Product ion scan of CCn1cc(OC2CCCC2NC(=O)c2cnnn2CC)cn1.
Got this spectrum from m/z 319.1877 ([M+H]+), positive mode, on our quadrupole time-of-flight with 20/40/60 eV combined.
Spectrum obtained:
strong (>30%): 319.188 [C15H23N6O2+]
medium (5-30%): 84.081 [C5H10N+] 113.072 [C5H9N2O+] 123.093 [C7H11N2+] 124.089 [C6H10N3+] 179.119 [C10H15N2O+] 196.145 [C10H18N3O+] 207.125 [C10H15N4O+] 222.124 [C11H16N3O2+]
weak (<5%): 85.040 [C3H5N2O+] 96.045 [C5H6NO+] 96.057 [C4H6N3+] 96.081 [C6H10N+] 111.080 124.052 [C5H6N3O+] 208.136
CCS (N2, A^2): 176.2
